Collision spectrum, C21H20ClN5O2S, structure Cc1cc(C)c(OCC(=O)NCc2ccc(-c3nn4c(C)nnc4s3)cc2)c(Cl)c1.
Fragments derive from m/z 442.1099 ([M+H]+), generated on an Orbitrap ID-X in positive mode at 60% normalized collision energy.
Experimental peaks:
strong (>30%): 131.0602
medium (5-30%): 145.0758 116.0493 230.0619 115.0197 197.0820 104.0493
weak (<5%): 257.0489
